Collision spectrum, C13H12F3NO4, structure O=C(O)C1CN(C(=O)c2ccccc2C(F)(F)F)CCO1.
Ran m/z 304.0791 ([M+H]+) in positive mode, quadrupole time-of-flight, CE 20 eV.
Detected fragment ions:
mass/charge	I [%]
173.021	100
258.074	21
284.073	26
304.080	15
